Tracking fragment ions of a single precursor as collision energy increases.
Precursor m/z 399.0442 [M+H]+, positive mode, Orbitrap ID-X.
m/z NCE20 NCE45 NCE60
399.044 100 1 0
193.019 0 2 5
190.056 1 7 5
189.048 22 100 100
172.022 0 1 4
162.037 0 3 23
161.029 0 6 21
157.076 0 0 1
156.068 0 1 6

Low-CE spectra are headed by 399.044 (C17H14F3N2O2S2+); high-CE spectra are headed by 189.048 (C10H9N2S+).
{"formula": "C17H13F3N2O2S2", "smiles": "O=S(=O)(NCc1ccnc(-c2ccsc2)c1)c1ccccc1C(F)(F)F"}
